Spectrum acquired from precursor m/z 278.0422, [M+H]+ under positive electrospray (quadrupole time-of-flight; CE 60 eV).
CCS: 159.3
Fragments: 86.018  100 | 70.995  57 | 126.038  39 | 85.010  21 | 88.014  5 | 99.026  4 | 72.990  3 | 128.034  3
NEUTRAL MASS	277.0344
PRECURSOR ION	C12H12N3OS2+
FRAGMENTS	126.038 C6H8NS+
FORMULA	C12H11N3OS2
RDBE	9
GROUPS	thiophene, thiazole, pyrimidine
SMILES	Cc1nc(Cn2cnc3sccc3c2=O)sc1C
